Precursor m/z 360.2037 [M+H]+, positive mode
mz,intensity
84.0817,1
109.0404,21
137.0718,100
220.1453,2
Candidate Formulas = C18H25N5O3 (+1.9 ppm), C10H29N7O5S (+3.7 ppm), C18H25F4N3 (-5.7 ppm), C15H29N5O3S (-7.5 ppm); 39 CHNOPSFCl formulas within 10 ppm
Formula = C18H25N5O3
Fragments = 137.0718 C7H9N2O+, 109.0404 C5H5N2O+
Smiles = CCn1nc(C)cc1C(=O)N1CCCCC1c1nnc(C2CCCO2)o1
Instrument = Bruker timsTOF Pro 2
Collision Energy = 40 eV
Ccs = 190.2
